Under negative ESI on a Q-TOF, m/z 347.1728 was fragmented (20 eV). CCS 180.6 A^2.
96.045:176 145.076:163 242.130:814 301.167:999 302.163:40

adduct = [M+HCOO]-
formula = C16H22N4O2
fragments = 301.167 C16H21N4O2-; 242.130 C14H16N3O-; 145.076 C9H9N2-; 96.045 C5H6NO-
groups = amide, alcohol, tertiary amine, pyridine, piperidine, imidazole
name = 2-[3-hydroxy-1-({6-methylimidazo[1,2-a]pyridin-3-yl}methyl)piperidin-3-yl]acetamide
smiles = Cc1ccc2ncc(CN3CCCC(O)(CC(N)=O)C3)n2c1
